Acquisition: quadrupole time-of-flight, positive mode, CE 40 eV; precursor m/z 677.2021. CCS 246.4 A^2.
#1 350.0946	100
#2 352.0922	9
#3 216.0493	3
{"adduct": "[2M+Na]+", "formula": "C14H18FN3O3S", "precursor_ion": "C28H36F2N6NaO6S2+"}
